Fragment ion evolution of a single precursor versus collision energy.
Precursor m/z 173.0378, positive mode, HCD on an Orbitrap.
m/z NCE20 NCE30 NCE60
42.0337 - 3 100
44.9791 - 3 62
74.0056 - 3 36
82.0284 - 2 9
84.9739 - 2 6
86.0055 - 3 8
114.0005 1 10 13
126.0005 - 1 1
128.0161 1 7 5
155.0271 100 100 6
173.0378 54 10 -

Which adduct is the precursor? [M+H]+
Identify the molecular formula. C6H8N2O2S
Structure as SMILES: CNc1snc(C)c1C(=O)O
